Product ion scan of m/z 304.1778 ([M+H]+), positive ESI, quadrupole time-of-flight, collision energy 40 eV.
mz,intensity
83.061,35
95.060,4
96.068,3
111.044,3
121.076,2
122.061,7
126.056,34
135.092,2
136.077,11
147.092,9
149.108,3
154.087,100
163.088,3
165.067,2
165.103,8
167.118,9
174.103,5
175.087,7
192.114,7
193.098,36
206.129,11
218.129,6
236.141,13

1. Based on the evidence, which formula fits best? C15H21N5O2
2. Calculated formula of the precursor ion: C15H22N5O2+
3. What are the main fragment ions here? 236.141 C12H18N3O2+, 206.129 C11H16N3O+, 193.098 C10H13N2O2+, 167.118 C9H15N2O+, 154.087 C8H12NO2+, 136.077 C8H10NO+, 126.056 C6H8NO2+, 83.061 C4H7N2+
4. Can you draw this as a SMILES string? Cn1ccnc1C1OCCCC1C(=O)NCCn1ccnc1
5. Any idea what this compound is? (2R,3R)-N-[2-(1H-imidazol-1-yl)ethyl]-2-(1-methyl-1H-imidazol-2-yl)oxane-3-carboxamide
